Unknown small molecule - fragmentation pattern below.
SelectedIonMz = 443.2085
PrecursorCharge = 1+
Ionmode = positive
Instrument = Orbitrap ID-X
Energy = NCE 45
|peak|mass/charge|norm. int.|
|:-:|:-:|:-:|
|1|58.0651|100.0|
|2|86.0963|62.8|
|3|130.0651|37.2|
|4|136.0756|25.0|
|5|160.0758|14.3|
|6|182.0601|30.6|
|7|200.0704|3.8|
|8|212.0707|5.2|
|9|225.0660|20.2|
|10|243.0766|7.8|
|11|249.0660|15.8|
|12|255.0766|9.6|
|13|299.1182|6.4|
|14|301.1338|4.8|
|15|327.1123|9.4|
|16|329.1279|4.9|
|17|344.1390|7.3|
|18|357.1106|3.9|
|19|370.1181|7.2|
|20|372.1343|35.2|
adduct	[M+H]+
formula	C26H26N4O3
class	Organoheterocyclic compounds > Indoles and derivatives > N-alkylindoles
smiles	c1cc2c(cc1OC)c(C1=C(c3c[nH]c4ccccc34)C(=O)NC1=O)cn2CCCN(C)C
